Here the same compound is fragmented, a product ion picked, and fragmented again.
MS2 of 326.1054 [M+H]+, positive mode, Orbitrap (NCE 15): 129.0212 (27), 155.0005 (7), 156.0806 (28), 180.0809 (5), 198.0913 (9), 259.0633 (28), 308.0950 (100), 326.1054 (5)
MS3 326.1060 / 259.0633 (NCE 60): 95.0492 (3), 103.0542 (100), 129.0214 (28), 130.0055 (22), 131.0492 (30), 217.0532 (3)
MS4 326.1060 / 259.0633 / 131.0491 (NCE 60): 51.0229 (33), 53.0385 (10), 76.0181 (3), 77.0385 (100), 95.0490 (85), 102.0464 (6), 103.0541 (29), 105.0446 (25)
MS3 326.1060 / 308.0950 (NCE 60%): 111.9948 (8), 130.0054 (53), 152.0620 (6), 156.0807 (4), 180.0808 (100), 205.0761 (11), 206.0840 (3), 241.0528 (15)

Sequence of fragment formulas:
C18H17ClN3O+, minus C4H5N gives C14H12ClN2O+, minus C5H5ClN2 gives C9H7O+
C18H17ClN3O+, minus H2O gives C18H15ClN3+
formula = C18H16ClN3O
smiles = O=C(CC(c1ccccc1)n1cccc1)Nc1ccc(Cl)cn1
